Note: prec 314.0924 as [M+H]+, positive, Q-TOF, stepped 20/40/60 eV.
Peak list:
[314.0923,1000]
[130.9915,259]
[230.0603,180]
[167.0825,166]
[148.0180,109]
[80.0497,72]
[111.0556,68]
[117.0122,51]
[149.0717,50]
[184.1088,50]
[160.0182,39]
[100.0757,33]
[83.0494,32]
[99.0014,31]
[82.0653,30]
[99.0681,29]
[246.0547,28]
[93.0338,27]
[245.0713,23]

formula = C11H15N5O4S
smiles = Cc1noc(C2CCC(CNS(=O)(=O)c3c[nH]cn3)O2)n1
